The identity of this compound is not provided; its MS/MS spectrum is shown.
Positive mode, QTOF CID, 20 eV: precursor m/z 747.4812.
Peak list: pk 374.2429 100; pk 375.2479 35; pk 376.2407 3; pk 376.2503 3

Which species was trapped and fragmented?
[2M+H]+
Parent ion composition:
C42H63N6O6+
Key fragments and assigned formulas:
374.2429 C21H32N3O3+
What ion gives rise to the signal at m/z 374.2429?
C21H32N3O3+
Formula:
C21H31N3O3
Which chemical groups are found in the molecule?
amide; urea; benzene ring
What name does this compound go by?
7-acetyl-N-(3-phenylpropyl)-3-oxa-7,10-diazaspiro[5.6]dodecane-10-carboxamide
Please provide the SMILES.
CC(=O)N1CCN(C(=O)NCCCc2ccccc2)CCC12CCOCC2
